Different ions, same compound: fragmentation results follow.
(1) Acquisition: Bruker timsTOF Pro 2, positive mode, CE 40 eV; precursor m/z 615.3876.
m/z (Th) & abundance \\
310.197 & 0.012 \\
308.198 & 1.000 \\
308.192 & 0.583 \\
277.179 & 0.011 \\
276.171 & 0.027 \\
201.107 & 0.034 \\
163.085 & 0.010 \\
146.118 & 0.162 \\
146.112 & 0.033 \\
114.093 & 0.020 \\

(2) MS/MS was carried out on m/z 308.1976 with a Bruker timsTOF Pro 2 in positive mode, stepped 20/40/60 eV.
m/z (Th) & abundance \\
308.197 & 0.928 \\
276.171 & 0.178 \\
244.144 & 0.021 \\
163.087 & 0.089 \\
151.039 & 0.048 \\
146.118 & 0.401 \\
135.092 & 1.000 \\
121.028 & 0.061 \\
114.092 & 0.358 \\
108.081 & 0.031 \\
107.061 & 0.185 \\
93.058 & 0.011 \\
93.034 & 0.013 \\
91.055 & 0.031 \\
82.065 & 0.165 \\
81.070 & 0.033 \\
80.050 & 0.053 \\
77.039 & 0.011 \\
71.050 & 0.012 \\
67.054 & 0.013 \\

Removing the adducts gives 307.1902 from 615.3876 as [2M+H]+, 307.1903 from 308.1976 as [M+H]+.
Formula: C16H25N3O3
Fragments: from the [M+H]+ precursor, 276.171 C15H22N3O2+, 146.118 C7H16NO2+, 135.092 C8H11N2+, 114.092 C6H12NO+, 107.061 C6H7N2+
Smiles: COCC1CC(OC)CN1C(=O)Cc1n[nH]c2c1CCCC2
